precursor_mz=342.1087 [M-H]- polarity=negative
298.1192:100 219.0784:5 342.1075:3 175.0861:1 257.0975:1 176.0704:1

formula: C17H17N3O5
smiles: O=C(O)c1cccc(C(=O)NC2CCN(C(=O)c3ccoc3)CC2)n1
name: 6-{[1-(furan-3-carbonyl)piperidin-4-yl]carbamoyl}pyridine-2-carboxylic acid
instrument: Bruker timsTOF Pro 2
collision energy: 20 eV
ccs: 201.9
